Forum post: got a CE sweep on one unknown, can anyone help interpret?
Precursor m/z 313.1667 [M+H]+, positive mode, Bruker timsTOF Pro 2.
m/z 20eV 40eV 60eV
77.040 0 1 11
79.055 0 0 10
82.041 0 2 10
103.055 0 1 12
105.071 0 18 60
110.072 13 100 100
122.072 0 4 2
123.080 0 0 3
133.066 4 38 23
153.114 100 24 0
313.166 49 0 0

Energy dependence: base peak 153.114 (C7H13N4+) at low CE -> 110.072 (C5H8N3+) at high CE.
Assigned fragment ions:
153.114 C7H13N4+; 133.066 C9H9O+; 110.072 C5H8N3+; 105.071 C8H9+; 103.055 C8H7+; 77.040 C6H5+
Determine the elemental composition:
C17H20N4O2
What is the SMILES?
CN(Cc1nnc2n1CCC2)C(=O)C1CCOc2ccccc21
